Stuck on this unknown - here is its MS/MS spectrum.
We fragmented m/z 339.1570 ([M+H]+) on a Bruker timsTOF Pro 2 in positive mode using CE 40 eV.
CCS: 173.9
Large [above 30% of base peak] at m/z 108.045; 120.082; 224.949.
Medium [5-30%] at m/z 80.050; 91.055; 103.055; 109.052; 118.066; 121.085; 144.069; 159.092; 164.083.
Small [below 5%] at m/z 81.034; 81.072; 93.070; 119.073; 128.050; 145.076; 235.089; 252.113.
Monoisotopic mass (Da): 338.1491
Anyone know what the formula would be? C17H18N6O2
Groups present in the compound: amide, benzene ring, pyridine
Annotated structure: Cc1nnnn1C(Cc1ccccc1)C(=O)NCc1cccc(=O)[nH]1
